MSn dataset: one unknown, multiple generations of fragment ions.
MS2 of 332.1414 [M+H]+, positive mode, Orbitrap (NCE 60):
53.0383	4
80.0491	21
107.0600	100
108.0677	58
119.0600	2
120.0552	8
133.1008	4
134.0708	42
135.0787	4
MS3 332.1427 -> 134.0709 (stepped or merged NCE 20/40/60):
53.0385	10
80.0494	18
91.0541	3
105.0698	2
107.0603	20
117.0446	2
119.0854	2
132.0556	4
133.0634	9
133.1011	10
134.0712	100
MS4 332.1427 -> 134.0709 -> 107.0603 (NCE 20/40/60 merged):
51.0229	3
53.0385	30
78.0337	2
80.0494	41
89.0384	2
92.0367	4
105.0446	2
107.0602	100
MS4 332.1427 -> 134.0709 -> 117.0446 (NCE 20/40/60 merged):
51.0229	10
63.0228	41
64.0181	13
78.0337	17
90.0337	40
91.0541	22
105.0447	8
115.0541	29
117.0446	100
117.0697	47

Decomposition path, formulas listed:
C17H22N3O2S+ -(C10H14O2S)-> C7H8N3+ -(CHN)-> C6H7N2+
C17H22N3O2S+ -(C10H14O2S)-> C7H8N3+ -(H3N)-> C7H5N2+
- Formula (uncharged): C17H21N3O2S
- What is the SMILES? Cc1cc(C)c(C)c(S(=O)(=O)N2CCc3ncncc3C2)c1C
